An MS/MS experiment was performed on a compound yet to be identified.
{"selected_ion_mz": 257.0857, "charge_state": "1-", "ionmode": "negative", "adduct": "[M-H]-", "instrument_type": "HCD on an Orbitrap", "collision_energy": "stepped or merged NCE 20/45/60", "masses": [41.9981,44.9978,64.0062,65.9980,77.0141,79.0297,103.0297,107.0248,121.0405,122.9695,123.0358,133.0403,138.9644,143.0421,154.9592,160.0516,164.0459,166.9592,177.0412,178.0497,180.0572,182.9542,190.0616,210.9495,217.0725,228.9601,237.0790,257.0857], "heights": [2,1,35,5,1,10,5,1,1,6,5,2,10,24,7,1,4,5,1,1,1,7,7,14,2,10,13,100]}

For [M-H]- the neutral molecule weighs 257.0857 + 1.0073 = 258.0930.
A 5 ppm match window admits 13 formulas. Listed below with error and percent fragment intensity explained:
C10H12F2N4O2 +0.6 ppm, 67%
C11H16FN2O2P -1.4 ppm, 59%
C12H16ClFN2O -2.1 ppm, 45%
C13H11FN4O +5.0 ppm, 38%
m/z 190.0616: C9H8N3O2- (C10H12F2N4O2); unassigned (C11H16FN2O2P).
Fragment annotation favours C10H12F2N4O2, with a +0.6 ppm error and RDBE of 6.
Which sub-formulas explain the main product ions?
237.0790 C10H10FN4O2-, loss of hydrogen fluoride (FH)
190.0616 C9H8N3O2-, loss of CH3F2N
164.0459 C7H6N3O2-, loss of C3H5F2N
Structure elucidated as Cn1c(NCC(C)(F)F)c(C#N)c(=O)n(C)c1=O; its formula is C10H12F2N4O2.
